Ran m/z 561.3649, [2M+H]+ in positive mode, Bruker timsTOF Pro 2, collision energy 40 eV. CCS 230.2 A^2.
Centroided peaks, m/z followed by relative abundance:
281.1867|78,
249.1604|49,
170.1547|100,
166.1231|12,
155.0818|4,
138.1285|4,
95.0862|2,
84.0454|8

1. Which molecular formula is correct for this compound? C15H24N2O3
2. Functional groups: amide; lactam; methoxy
3. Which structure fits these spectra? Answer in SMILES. COCCN(CC1CC=CCC1)C(=O)C1CCC(=O)N1
